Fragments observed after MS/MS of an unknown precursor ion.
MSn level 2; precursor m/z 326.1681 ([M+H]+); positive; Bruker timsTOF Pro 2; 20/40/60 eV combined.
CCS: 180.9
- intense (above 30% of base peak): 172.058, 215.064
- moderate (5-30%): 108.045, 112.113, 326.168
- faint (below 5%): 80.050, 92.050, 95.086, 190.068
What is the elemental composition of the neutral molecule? C16H21F2N3O2
Tentative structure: c1(CNC(=O)N2CC3CCCC3C2)cc(OCC(F)F)ccn1
What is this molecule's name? (3aR,6aS)-N-{[4-(2,2-difluoroethoxy)pyridin-2-yl]methyl}-octahydrocyclopenta[c]pyrrole-2-carboxamide
